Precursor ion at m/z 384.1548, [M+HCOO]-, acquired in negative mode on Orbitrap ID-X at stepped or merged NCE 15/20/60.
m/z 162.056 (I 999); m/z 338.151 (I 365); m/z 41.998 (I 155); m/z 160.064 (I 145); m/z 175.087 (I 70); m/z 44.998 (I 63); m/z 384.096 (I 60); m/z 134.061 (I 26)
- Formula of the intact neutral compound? C19H21N3O3
- For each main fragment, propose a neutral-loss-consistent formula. 338.151 C19H20N3O3-; 175.087 C10H11N2O-; 160.064 C9H8N2O-; 41.998 CNO-
- Which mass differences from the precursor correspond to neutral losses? CH2O2 (formic acid from the adduct) to 338.151
- Molecular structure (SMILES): CN1C(=O)CCc2cc(NC(=O)NCC(O)c3ccccc3)ccc21
